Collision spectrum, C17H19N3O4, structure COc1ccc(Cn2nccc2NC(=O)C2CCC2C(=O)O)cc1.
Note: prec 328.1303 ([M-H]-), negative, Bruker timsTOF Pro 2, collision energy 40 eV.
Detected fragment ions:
81.0349 935
108.0211 912
118.0296 233
125.0248 580
134.0367 420
135.0440 611
163.0743 235
174.0307 291
186.0670 730
202.0985 238
256.1094 999
282.1243 486
